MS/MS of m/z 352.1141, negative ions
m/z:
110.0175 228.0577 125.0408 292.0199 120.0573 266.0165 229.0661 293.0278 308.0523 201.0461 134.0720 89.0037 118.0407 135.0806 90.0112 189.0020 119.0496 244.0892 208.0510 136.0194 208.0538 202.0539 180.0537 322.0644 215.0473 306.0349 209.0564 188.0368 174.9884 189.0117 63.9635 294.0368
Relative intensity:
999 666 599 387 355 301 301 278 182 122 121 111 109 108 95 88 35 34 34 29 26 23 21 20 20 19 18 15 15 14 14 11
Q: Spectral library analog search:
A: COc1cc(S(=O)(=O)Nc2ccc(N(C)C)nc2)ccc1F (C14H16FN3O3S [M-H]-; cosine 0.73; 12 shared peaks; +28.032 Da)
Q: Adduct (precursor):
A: [M-H]-
Q: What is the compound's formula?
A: C16H20FN3O3S
Q: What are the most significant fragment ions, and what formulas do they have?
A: 308.0523 C13H11FN3O3S-; 293.0278 C12H8FN3O3S-; 134.0720 C7H8N3-; 125.0408 C7H6FO-; 89.0037 C6HO-
Q: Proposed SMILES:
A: CCN(CC)c1ccc(NS(=O)(=O)c2ccc(F)c(OC)c2)cn1
Q: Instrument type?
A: Bruker timsTOF Pro 2
Q: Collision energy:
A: 60 eV
Q: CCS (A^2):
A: 183.9
